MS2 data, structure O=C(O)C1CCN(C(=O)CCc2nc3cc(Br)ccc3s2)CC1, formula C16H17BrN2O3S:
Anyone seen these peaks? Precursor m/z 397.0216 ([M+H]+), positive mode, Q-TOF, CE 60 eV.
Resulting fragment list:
161.030 100 C9H7NS+
225.933 89 C8H5BrNS+
239.948 77 C9H7BrNS+
147.014 57 C8H5NS+
160.023 29 C9H6NS+
267.943 19 C10H7BrNOS+
135.014 16 C7H5NS+
112.076 6 C6H10NO+
84.080 5 C5H10N+
146.009 4
